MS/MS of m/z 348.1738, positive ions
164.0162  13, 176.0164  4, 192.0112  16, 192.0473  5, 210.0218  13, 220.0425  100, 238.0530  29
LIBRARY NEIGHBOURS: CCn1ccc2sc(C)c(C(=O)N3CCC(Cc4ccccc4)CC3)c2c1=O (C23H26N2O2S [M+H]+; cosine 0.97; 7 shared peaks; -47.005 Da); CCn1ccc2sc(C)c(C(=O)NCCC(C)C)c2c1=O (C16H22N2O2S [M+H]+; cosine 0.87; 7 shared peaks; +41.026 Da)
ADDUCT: [M+H]+
FORMULA: C18H25N3O2S
SMILES: CCn1ccc2sc(C)c(C(=O)N3CCN(C(C)C)CC3)c2c1=O
NAME: 5-ETHYL-2-METHYL-3-[4-(PROPAN-2-YL)PIPERAZINE-1-CARBONYL]-4H,5H-THIENO[3,2-C]PYRIDIN-4-ONE
INSTRUMENT: Orbitrap ID-X
COLLISION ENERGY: NCE 60%
